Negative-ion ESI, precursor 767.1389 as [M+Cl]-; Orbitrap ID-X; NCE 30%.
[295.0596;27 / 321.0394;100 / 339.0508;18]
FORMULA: C37H32O16
FRAGMENTS: 339.0508 C18H11O7-, 321.0394 C18H9O6-
CLASS: Phenylpropanoids and polyketides / 2-arylbenzofuran flavonoids
SMILES: c1(CC(OC(=O)C2c3c(C=CC(=O)OC(Cc4ccc(O)c(O)c4)C(=O)OC)ccc(O)c3OC2c2ccc(O)c(O)c2)C(=O)O)ccc(O)c(O)c1
NAME: 9'-Methyl lithospermate B
